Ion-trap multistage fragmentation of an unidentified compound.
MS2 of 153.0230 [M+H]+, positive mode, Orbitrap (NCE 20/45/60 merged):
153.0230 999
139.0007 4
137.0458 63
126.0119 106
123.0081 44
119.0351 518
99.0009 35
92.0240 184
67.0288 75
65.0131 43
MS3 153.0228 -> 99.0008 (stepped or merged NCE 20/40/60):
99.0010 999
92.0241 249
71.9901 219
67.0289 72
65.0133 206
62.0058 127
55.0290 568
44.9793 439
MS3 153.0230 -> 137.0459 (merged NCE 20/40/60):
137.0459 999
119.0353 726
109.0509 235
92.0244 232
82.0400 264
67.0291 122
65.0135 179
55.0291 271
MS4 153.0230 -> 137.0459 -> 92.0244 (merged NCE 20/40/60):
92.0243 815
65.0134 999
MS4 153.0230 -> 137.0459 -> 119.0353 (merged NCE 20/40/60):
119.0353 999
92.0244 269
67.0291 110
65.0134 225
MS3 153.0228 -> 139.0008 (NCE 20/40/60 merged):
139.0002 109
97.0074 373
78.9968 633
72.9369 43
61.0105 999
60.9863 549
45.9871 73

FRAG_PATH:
C5H5N4S+ -(C2H2N2)-> C3H3N2S+
Q: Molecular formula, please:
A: C5H4N4S
Q: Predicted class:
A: Imidazopyrimidines / Purines and purine derivatives
Q: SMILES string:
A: Sc1ncnc2nc[nH]c12
Q: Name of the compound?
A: mercaptopurine
